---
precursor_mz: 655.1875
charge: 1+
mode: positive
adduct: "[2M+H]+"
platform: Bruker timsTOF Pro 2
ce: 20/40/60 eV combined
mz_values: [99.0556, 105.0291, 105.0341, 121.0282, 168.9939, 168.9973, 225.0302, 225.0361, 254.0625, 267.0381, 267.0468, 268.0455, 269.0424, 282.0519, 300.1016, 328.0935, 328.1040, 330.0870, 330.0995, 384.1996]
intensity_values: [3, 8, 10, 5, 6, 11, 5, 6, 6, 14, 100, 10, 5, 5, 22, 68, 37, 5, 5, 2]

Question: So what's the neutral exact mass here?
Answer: 327.0889
Question: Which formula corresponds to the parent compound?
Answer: C13H17N3O5S
Question: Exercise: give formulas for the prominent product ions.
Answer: 121.0282 C7H5O2+, 105.0341 C7H5O+, 99.0556 C4H7N2O+
Question: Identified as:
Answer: N-ethoxy-3-[(3-oxopiperazin-1-yl)sulfonyl]benzamide
Question: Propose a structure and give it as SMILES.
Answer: CCONC(=O)c1cccc(S(=O)(=O)N2CCNC(=O)C2)c1
